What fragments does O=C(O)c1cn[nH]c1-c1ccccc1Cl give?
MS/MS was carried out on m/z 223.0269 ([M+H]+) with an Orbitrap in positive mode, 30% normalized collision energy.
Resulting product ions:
<pre>
116.049 : 2.6
117.057 : 5.8
152.026 : 7.4
178.006 : 6.0
179.037 : 24.5
205.016 : 100.0
223.027 : 17.0
</pre>
